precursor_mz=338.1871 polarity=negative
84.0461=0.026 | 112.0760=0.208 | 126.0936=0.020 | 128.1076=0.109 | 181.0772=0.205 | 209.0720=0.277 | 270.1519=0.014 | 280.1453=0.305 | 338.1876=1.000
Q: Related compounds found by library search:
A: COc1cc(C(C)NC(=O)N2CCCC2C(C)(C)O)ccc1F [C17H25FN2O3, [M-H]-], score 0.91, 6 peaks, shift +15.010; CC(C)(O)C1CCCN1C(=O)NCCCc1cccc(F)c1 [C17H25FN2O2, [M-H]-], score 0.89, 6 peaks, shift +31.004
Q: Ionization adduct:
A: [M-H]-
Q: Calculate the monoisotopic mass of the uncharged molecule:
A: 339.1947
Q: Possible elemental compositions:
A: C20H25N3O2 (-0.9 ppm), C17H29ClF3N (+0.9 ppm), C13H30N3O5P (+6.1 ppm), C8H22F5N9 (+7.5 ppm); 28 CHNOPSFCl formulas within 10 ppm
Q: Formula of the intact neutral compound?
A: C20H25N3O2
Q: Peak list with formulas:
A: 280.1453 C17H18N3O-, 209.0720 C13H9N2O-, 181.0772 C12H9N2-, 128.1076 C7H14NO-, 112.0760 C6H10NO-
Q: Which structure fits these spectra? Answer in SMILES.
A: CC(C)(O)C1CCCN1C(=O)NCc1cccc(-c2ccccn2)c1
Q: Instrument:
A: Bruker timsTOF Pro 2
Q: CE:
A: stepped 20/40/60 eV
Q: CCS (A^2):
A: 185.8
